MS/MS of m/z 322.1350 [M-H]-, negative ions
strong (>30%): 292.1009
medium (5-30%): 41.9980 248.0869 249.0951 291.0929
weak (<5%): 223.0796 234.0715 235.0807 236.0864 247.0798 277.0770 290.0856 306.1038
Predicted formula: C19H18FN3O. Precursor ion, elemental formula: C19H17FN3O-. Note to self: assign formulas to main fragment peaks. 292.1009 C18H13FN2O-, 291.0929 C18H12FN2O-, 41.9980 CNO-. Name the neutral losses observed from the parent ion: CH5N (methylamine) to 291.0929. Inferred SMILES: CNCc1ccc(-c2[nH]c3cc(F)cc4c3c2CCNC4=O)cc1. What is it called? Rucaparib. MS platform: Orbitrap ID-X. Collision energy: 60% (normalized).
